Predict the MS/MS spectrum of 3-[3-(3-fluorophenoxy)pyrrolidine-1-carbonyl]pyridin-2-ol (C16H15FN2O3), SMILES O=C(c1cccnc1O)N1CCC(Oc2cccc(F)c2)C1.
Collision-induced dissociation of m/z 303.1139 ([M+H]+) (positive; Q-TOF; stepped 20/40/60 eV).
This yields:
strong (>30%): 122.0246 182.0983 [C10H13FNO+] 303.1146 [C16H16FN2O3+]
medium (5-30%): 94.0295
